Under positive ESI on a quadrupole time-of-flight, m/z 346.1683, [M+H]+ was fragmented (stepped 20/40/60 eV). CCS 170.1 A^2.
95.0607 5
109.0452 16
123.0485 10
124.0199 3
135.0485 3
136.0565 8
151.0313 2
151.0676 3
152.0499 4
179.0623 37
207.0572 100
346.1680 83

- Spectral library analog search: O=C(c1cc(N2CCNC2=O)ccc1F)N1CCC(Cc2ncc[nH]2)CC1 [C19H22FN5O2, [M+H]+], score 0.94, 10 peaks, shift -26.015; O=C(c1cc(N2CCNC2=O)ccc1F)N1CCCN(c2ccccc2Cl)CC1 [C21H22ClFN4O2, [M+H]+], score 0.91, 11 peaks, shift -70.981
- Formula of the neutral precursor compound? C17H20FN5O2
- Deduce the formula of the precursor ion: C17H21FN5O2+
- What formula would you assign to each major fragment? 207.0572 C10H8FN2O2+; 179.0623 C9H8FN2O+; 151.0676 C8H8FN2+; 136.0565 C8H7FN+; 123.0485 C7H6FN+; 109.0452 C7H6F+; 95.0607 C5H7N2+
- Peaks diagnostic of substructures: 109.0452 = fluorobenzyl
- What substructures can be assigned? amide; urea; benzene ring; pyrazole; aryl fluoride
- Proposed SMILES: Fc1ccc(N2CCNC2=O)cc1C(=O)NCCCc1cnn(C)c1
